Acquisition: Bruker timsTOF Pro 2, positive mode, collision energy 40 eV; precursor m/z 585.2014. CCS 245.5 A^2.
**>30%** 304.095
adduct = [2M+Na]+
neutral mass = 281.1052
formula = C17H15NO3
precursor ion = C34H30N2NaO6+
rdbe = 11
